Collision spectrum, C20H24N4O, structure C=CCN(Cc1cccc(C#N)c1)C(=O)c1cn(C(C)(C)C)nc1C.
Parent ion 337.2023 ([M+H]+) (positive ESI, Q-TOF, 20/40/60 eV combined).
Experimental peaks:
abundant [over 30%]	109.0402 116.0501 281.1408
less abundant [5 to 30%]	89.0392 337.2031
low abundance [up to 5%]	173.1080
CCS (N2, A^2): 187.5
